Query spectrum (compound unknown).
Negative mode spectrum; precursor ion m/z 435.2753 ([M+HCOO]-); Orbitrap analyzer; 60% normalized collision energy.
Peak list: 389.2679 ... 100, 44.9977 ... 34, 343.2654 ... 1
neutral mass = 390.2770
precursor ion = C25H39O6-
neutral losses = CH2O2 (formic acid from the adduct) to 389.2679
formula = C24H38O4
smiles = CC(CCC(=O)O)C1CCC2C3C(=O)CC4CC(O)CCC4(C)C3CCC12C
name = 3a,7k-chenodeoxy-cholic-acid
